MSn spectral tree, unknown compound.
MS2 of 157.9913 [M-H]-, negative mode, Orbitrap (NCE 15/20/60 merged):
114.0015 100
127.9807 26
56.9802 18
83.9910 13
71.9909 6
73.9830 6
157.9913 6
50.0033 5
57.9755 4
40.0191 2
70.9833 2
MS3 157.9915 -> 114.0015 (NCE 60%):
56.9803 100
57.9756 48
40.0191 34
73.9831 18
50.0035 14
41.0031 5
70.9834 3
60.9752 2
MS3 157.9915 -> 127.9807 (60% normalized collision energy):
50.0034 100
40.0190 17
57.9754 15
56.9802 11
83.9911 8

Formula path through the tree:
C5H4NO3S- -(CO2)-> C4H4NOS-
C5H4NO3S- -(CH2O)-> C4H2NO2S-
{"formula": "C5H5NO3S", "smiles": "O=C(O)c1csc(CO)n1"}
